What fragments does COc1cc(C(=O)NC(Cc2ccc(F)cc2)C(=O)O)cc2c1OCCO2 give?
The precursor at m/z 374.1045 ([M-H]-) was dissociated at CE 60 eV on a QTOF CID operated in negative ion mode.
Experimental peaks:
Ion m/z | rel_int | annotation
81.034 | 0.12 | 
95.030 | 0.25 | C6H4F-
109.046 | 0.64 | C7H6F-
120.008 | 0.06 | 
121.045 | 0.15 | C8H6F-
122.001 | 0.31 | 
137.025 | 0.10 | 
150.033 | 1.00 | 
160.043 | 0.06 | 
162.021 | 0.07 | 
164.001 | 0.11 | 
175.027 | 0.16 | 
176.035 | 0.12 | C9H6NO3-
177.005 | 0.11 | C8H3NO4-
178.015 | 0.56 | C8H4NO4-
287.063 | 0.08 | 
